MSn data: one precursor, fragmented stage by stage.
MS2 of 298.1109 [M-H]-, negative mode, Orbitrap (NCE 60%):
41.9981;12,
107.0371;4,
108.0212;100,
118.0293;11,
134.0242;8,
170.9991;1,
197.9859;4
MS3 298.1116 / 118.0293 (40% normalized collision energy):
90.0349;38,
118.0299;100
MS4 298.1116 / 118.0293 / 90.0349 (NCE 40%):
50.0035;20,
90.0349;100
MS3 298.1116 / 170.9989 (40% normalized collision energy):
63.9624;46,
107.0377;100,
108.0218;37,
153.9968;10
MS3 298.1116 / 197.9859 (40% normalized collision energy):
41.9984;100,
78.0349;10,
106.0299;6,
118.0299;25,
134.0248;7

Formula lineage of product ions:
C14H20NO4S-, minus C8H15O gives C6H5NO3S-
C14H20NO4S-, minus C7H16 gives C7H4NO4S-
Formula	C14H21NO4S
Smiles	CCOc1ccc(S(=O)(=O)NC(=O)CC(C)(C)C)cc1
